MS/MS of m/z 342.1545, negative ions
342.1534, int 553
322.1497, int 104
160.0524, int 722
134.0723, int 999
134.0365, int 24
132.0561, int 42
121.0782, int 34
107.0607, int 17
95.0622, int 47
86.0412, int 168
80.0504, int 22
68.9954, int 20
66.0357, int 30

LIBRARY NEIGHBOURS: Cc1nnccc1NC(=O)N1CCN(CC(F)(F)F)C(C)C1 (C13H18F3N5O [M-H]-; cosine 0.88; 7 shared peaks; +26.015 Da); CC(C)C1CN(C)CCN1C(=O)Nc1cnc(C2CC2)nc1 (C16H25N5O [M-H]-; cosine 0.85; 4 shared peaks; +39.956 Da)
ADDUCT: [M-H]-
FORMULA: C15H20F3N5O
FRAGMENTS: 160.0524 C8H6N3O-; 134.0723 C7H8N3-; 86.0412 C4H5FN-
SMILES: CC1CN(C(=O)Nc2cnc(C3CC3)nc2)CCN1CC(F)(F)F
INSTRUMENT: Bruker timsTOF Pro 2
COLLISION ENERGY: 40 eV
CCS: 193.2
